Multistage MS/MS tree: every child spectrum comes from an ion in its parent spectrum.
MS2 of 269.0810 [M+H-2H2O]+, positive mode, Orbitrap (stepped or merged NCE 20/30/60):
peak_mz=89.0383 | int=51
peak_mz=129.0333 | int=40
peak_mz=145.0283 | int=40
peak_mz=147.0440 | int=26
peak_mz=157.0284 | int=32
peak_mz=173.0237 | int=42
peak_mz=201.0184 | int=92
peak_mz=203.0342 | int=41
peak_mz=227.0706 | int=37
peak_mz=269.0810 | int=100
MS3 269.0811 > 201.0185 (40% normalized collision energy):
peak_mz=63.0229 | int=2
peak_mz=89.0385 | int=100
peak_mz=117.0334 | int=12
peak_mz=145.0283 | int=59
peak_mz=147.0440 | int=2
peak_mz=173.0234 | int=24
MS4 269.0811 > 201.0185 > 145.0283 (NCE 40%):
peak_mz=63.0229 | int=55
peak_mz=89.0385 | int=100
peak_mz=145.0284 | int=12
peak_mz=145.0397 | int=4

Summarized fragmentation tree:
C16H13O4+ -(C5H8)-> C11H5O4+ -(C2O2)-> C9H5O2+
1. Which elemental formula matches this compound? C16H16O6
2. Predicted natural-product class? Shikimates and Phenylpropanoids; Coumarins
3. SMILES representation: CC(C)(O)C(O)COc1c2occc2cc2ccc(=O)oc12
4. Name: Heraclenol
5. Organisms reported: Skimmia laureola, Rhadinothamnus rudis, Metrodorea flavida and others
